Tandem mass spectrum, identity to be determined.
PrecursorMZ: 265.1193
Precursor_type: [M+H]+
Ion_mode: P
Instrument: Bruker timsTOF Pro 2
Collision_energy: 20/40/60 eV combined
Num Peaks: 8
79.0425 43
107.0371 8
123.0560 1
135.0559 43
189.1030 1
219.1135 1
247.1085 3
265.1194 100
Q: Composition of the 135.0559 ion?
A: C7H7N2O+
Q: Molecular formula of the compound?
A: C13H16N2O4
Q: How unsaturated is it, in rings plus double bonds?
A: 7
Q: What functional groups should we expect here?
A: carboxylic acid; amide; pyridine
Q: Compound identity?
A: 4-{[(pyridin-4-yl)formamido]methyl}oxane-4-carboxylic acid
Q: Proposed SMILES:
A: O=C(NCC1(C(=O)O)CCOCC1)c1ccncc1
